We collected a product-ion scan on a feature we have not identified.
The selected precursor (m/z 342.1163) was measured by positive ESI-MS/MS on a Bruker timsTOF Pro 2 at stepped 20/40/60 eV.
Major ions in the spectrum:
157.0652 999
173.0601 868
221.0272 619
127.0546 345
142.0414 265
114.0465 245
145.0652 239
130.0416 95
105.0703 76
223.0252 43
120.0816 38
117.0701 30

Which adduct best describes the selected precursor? [M+H]+. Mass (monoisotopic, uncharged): 341.1086. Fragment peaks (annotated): 221.0272 C11H9O3S+; 157.0652 C11H9O+; 145.0652 C10H9O+; 142.0414 C10H6O+; 127.0546 C10H7+; 120.0816 C8H10N+; 114.0465 C9H6+; 105.0703 C8H9+. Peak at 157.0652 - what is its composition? C11H9O+. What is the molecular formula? C19H19NO3S. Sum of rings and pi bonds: 11. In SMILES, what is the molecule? c1cc(S(=O)(=O)NCCc2ccccc2)c2ccccc2c1OC.
